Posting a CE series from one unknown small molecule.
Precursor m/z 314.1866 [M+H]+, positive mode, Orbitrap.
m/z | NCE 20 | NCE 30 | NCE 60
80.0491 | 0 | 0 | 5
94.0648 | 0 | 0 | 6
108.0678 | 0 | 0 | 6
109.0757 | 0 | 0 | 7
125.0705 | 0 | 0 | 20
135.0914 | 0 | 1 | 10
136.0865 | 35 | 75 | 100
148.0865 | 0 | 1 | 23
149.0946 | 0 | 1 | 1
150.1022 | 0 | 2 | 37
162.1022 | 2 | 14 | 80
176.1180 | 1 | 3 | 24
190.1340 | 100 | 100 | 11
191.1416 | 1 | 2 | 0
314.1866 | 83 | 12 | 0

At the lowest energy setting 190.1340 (C11H16N3+) is the base peak; at the highest, 136.0865 (C7H10N3+) is.
Fragments: 190.1340 C11H16N3+, 176.1180 C10H14N3+, 162.1022 C9H12N3+, 150.1022 C8H12N3+, 148.0865 C8H10N3+, 136.0865 C7H10N3+, 135.0914 C8H11N2+
Formula: C18H23N3O2
Smiles: COc1ccc(OC2CCN(c3ncc(C)c(C)n3)CC2)cc1
Name: 2-[4-(4-methoxyphenoxy)piperidin-1-yl]-4,5-dimethylpyrimidine
